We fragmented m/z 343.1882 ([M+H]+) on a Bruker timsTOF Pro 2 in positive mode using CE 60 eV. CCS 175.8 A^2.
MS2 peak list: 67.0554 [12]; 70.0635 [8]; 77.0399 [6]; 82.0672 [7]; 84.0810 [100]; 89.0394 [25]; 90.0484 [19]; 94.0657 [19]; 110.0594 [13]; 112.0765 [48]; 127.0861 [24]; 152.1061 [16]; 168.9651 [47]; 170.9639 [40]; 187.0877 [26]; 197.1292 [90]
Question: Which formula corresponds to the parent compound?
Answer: C17H22N6O2
Question: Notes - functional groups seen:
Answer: amide, benzene ring, piperidine
Question: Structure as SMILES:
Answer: C1C(C(N)=O)CCCN1C(=O)CCCn1nnc(-c2ccccc2)n1
